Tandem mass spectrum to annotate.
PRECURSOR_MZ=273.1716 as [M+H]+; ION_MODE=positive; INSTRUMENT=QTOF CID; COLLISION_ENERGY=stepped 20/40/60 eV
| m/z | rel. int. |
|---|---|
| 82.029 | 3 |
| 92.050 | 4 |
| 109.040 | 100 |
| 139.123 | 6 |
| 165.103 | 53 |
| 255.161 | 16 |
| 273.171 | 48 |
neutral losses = H2O (water) to 255.161
formula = C15H20N4O
smiles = Cc1ccnc(NC(=O)c2cnn(CC(C)C)c2C)c1
